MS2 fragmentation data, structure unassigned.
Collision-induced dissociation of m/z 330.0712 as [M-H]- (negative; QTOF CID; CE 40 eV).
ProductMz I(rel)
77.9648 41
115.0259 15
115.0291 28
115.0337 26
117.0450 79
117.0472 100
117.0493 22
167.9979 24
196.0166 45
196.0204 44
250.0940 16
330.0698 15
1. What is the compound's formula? C16H14FN3O2S
2. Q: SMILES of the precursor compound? N#Cc1cc(S(N)(=O)=O)ccc1NC1CCc2c(F)cccc21
